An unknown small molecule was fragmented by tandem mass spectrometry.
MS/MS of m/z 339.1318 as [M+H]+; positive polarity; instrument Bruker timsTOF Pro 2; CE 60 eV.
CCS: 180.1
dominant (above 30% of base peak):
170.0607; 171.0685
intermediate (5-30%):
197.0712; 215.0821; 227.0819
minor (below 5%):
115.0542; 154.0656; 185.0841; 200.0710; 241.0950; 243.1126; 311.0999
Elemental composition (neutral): C17H17F3N2O2. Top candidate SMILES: CCN(CCC(F)(F)F)C(=O)c1cccc(Oc2ccncc2)c1. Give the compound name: N-ethyl-3-(pyridin-4-yloxy)-N-(3,3,3-trifluoropropyl)benzamide.
